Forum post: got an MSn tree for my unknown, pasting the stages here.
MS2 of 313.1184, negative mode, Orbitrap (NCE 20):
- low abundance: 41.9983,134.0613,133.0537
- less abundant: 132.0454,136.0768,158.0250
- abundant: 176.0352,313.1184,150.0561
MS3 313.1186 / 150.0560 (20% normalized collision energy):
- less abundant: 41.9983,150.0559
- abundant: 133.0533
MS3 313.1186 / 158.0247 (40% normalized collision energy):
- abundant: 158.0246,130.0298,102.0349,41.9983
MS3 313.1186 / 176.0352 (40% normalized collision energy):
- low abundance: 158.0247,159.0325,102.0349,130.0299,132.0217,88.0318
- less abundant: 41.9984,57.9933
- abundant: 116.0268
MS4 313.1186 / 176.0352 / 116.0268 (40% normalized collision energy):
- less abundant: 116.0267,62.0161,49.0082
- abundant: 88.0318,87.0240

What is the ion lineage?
C17H17N2O4-, minus C9H9NO2 gives C8H8NO2-
C17H17N2O4-, minus C8H13NO2 gives C9H4NO2-
C17H17N2O4-, minus C8H11NO gives C9H6NO3-, minus CH2NO2 gives C8H4O-
{"adduct": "[M-H]-", "formula": "C17H18N2O4", "class": "Benzenoids > Benzene and substituted derivatives > Phenylacetamides", "smiles": "O=C(NO)c1ccc(CC(=O)N(CCO)c2ccccc2)cc1", "name": "HPOB"}
